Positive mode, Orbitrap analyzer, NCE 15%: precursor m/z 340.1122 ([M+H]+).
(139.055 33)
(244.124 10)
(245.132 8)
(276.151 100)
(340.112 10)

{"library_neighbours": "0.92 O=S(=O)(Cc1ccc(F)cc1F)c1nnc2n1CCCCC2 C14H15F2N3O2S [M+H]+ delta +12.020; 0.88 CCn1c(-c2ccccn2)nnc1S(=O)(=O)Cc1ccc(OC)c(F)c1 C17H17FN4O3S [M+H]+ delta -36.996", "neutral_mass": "339.1053", "candidate_formulas": "C15H18FN3O3S (-1.1 ppm), C10H21F4N3OS2 (-3.8 ppm), C7H17ClF3N7O3 (+4.6 ppm); 38 CHNOPSFCl formulas within 5 ppm", "formula": "C15H18FN3O3S", "fragments": "139.055 C8H8FO+", "smiles": "n1nc2n(c1S(=O)(=O)Cc1ccc(OC)c(F)c1)CCCCC2"}
